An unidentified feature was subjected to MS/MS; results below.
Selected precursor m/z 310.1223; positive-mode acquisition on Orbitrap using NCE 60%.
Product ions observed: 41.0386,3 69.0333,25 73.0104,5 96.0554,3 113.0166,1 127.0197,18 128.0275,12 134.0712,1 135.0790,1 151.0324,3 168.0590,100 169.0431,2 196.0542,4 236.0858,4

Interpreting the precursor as [M+H]+ gives M = 310.1223 - 1.0073, i.e. 309.1150 Da.
The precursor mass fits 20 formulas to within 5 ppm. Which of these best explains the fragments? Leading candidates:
C14H19N3O3S +1.0 ppm, 100%
C11H20FN3O4S -2.7 ppm, 95%
C8H20N7O2PS +4.3 ppm, 100%
Candidate C14H19N3O3S preferred (+1.0 ppm, RDBE 7); candidates such as C8H20N7O2PS achieve the same coverage only with more heteroatom kinds.
Formulas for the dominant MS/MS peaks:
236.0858 C11H14N3OS+, loss of C3H6O2
196.0542 C8H10N3OS+, loss of C6H10O2
168.0590 C7H10N3S+, loss of C7H10O3
128.0275 C4H6N3S+, loss of C10H14O3
127.0197 C4H5N3S+, loss of C10H15O3
73.0104 C3H5S+, loss of C11H15N3O3
69.0333 C4H5O+, loss of C10H15N3O2S
Likely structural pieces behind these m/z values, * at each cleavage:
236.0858 *C(CC)Sc1ccc(NC(=O)C2CC2)nn1
196.0542 *Sc1ccc(NC(=O)C2CC2)nn1
168.0590 *Nc1ccc(SC(*)CC)nn1
128.0275 *Nc1ccc(S*)nn1
Identified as CCOC(=O)C(CC)Sc1ccc(NC(=O)C2CC2)nn1 (molecular formula C14H19N3O3S).
